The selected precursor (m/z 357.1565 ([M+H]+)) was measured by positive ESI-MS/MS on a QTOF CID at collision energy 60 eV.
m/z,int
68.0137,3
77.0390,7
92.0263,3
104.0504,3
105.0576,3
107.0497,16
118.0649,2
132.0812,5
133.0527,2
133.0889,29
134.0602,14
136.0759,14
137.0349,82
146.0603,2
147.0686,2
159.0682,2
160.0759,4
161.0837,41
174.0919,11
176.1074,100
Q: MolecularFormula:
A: C18H20N4O4
Q: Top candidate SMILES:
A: COc1cccc(N2CCCC(NC(=O)c3cc4n(n3)CCO4)C2=O)c1
